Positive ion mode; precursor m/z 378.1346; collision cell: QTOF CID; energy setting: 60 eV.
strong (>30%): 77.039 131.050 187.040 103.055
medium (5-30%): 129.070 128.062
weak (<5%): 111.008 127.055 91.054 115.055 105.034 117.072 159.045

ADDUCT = [M+H]+
FORMULA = C22H19NO5
SMILES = O=C(O)C1CN(C(=O)c2ccc(Oc3ccccc3)o2)CC1c1ccccc1
NAME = (3S,4R)-1-(5-phenoxyfuran-2-carbonyl)-4-phenylpyrrolidine-3-carboxylic acid
